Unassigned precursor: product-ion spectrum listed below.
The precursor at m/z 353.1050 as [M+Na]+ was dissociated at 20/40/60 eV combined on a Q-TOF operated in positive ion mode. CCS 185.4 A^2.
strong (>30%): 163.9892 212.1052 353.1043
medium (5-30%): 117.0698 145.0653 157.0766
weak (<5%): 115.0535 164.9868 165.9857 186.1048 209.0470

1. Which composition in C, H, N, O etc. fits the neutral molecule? C16H18N4O2S
2. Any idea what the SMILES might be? CCN(C(=O)Nc1nnc(C)s1)C(C)c1cc2ccccc2o1
